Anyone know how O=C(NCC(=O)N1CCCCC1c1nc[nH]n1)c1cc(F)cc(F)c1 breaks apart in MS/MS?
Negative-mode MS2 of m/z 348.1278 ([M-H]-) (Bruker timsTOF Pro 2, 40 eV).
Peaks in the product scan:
151.0989 100 C7H11N4-
196.0218 37 C9H4F2NO2-
152.0315 34 C8H4F2N-
99.0194 22 C3H3N2O2-
213.0485 18 C9H7F2N2O2-
113.0203 12 C6H3F2-
134.0722 7 C7H8N3-
170.0424 6 C8H6F2NO-
132.0250 4 C8H3FN-
177.0774 3 C8H9N4O-
93.0140 3 C6H2F-
328.1218 3 C16H15FN5O2-
168.0263 2 C8H4F2NO-
Collision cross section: 176.9
